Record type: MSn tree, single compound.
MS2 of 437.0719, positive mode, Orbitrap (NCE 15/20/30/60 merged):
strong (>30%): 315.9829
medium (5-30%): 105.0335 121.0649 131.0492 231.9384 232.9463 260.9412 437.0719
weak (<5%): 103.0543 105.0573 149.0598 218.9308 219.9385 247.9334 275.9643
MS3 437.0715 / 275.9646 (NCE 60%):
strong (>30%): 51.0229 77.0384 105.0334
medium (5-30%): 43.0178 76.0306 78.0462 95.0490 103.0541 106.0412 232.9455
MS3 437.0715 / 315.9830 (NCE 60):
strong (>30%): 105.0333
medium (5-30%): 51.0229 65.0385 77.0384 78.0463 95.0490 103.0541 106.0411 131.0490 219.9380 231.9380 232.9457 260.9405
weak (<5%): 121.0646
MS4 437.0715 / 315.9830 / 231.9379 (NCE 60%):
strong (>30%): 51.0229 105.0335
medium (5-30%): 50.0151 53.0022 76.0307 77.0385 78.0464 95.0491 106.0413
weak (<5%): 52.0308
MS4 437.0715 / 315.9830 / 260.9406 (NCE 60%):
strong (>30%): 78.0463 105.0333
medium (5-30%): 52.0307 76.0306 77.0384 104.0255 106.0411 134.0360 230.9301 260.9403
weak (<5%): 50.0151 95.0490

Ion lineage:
C19H22IN2O2+, minus C10H13N2 gives C9H9IO2+
C19H22IN2O2+, minus C8H11N gives C11H11INO2+, minus C4H6NO gives C7H5IO+
C19H22IN2O2+, minus C8H11N gives C11H11INO2+, minus C3H5N gives C8H6IO2+
adduct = [M+H]+
formula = C19H21IN2O2
name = (2-ethoxy-6-iodo-4-{[(2-phenylethyl)amino]methyl}phenoxy)acetonitrile
smiles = c1(CNCCc2ccccc2)cc(I)c(OCC#N)c(OCC)c1
